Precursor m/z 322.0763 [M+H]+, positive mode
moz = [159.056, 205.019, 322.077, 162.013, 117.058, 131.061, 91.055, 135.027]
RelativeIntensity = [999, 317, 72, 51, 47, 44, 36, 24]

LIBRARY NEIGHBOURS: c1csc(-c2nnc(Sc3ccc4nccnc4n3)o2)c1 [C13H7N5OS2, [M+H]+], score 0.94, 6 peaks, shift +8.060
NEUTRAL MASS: 321.0684
FORMULA: C16H11N5OS
FRAGMENTS: 162.013 C7H4N3S+; 159.056 C9H7N2O+; 131.061 C8H7N2+
SMILES: Cc1ccc(-c2nnc(Sc3ccc4nccnc4n3)o2)cc1
INSTRUMENT: Bruker timsTOF Pro 2
COLLISION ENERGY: 20 eV
CCS: 170.8
